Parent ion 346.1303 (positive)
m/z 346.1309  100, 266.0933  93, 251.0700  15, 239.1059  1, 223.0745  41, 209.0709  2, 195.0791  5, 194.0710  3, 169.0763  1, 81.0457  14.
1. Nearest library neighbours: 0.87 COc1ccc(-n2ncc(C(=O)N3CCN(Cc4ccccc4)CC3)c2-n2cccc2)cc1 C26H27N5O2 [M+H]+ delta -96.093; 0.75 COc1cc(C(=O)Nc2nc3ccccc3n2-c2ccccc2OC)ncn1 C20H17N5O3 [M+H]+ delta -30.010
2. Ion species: [M+H]+
3. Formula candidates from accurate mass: C19H15N5O2 (+1.3 ppm), C10H21ClFN5O5 (+4.3 ppm), C11H22ClF2N5OS (+8.3 ppm); 64 CHNOPSFCl formulas within 10 ppm
4. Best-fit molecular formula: C19H15N5O2
5. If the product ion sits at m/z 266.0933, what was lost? C4H4N2
6. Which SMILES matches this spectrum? n1c(NC(=O)c2ccncn2)n(-c2ccc(OC)cc2)c2ccccc12
7. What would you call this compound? N-[1-(4-methoxyphenyl)-1H-1,3-benzodiazol-2-yl]pyrimidine-4-carboxamide
8. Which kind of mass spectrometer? Bruker timsTOF Pro 2
9. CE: stepped 20/40/60 eV
10. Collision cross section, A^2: 180.0
